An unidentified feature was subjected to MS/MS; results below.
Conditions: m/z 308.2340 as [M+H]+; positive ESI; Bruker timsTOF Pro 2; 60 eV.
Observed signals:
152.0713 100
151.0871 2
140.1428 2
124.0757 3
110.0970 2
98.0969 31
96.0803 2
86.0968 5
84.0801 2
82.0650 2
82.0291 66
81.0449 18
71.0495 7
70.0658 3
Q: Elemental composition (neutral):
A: C17H29N3O2
Q: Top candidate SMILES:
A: Cc1noc(C(C)C)c1C(=O)NCC(C)CN1CCCCC1
